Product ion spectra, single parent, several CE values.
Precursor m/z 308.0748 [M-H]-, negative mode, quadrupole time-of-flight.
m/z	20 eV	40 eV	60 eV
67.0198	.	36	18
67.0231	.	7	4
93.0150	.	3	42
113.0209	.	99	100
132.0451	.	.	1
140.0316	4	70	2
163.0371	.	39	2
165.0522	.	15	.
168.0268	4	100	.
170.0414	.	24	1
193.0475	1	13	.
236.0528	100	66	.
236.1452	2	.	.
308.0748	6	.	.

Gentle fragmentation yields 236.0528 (C12H8F2NO2-) as the main ion, while stronger fragmentation makes 113.0209 (C6H3F2-) the main ion.
1. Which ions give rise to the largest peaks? 236.0528 C12H8F2NO2-; 170.0414 C11H5FN-; 168.0268 C8H4F2NO-; 140.0316 C7H4F2N-; 113.0209 C6H3F2-; 93.0150 C6H2F-
2. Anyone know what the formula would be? C15H13F2NO4
3. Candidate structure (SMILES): O=C(O)CCN(Cc1ccc(F)c(F)c1)C(=O)c1ccoc1
